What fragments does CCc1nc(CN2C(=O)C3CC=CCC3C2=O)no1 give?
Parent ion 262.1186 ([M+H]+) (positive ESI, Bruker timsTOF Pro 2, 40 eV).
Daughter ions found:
strong (>30%): 77.039 [C6H5+] 79.055 [C6H7+]
medium (5-30%): 81.071 [C6H9+] 91.055 [C7H7+] 106.065 107.050 [C7H7O+] 111.056 [C5H7N2O+]
weak (<5%): 112.066 [C5H8N2O+]
Ion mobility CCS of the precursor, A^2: 157.1
